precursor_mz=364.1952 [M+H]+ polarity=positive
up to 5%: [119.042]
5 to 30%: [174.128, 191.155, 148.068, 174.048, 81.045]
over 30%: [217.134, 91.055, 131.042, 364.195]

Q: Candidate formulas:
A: C18H23F2N5O (+2.4 ppm), C20H29NO3S (+3.1 ppm), C21H22FN5 (+5.5 ppm), C18H28F3NOS (+9.8 ppm); 38 CHNOPSFCl formulas within 10 ppm
Q: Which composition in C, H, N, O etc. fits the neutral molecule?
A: C18H23F2N5O
Q: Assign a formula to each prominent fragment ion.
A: 217.134 C13H17N2O+, 191.155 C12H19N2+, 174.128 C12H16N+, 131.042 C5H5F2N2+, 91.055 C7H7+
Q: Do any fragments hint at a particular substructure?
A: 91.055 = benzyl/tropylium
Q: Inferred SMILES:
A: O=C(NCc1nccn1C(F)F)NC1CCCN(Cc2ccccc2)C1
Q: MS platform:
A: Bruker timsTOF Pro 2
Q: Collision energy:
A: stepped 20/40/60 eV
Q: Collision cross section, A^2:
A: 185.0
